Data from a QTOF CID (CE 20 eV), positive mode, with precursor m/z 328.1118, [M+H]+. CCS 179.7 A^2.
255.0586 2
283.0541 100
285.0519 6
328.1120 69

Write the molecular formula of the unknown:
C17H17N3O2S
Annotate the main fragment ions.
283.0541 C15H11N2O2S+
What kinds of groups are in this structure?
amide; benzene ring; thiophene; pyrimidine
Give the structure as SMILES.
CCc1cc2c(Oc3cccc(C(=O)N(C)C)c3)ncnc2s1
